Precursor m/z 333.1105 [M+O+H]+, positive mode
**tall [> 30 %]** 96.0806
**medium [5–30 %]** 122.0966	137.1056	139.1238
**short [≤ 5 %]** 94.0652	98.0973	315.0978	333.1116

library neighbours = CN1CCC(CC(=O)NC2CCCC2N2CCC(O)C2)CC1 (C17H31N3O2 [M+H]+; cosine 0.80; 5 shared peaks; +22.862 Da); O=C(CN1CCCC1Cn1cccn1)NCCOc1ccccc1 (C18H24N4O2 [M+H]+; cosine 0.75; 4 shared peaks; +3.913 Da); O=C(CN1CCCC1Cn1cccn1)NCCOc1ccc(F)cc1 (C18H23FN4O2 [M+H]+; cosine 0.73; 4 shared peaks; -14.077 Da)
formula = C14H18F2N2O2S
neutral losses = H2O (water) to 315.0978
rdbe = 6
smiles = O=S(=O)(NC1CCN2CCCCC12)c1cc(F)ccc1F
name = 2,5-difluoro-N-(octahydroindolizin-1-yl)benzene-1-sulfonamide
instrument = Bruker timsTOF Pro 2
collision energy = 40 eV
ccs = 172.7
